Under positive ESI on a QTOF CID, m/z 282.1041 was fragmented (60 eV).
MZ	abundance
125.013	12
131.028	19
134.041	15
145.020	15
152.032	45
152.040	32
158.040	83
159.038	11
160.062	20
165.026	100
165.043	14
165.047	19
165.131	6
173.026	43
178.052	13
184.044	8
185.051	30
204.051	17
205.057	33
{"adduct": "[M+H]+", "formula": "C13H13F2N3O2", "groups": "amide, methoxy, aniline nitrogen, nitrile, benzene ring, pyrrolidine, aryl fluoride", "smiles": "COC1CC(C(N)=O)N(c2c(F)cc(C#N)cc2F)C1"}
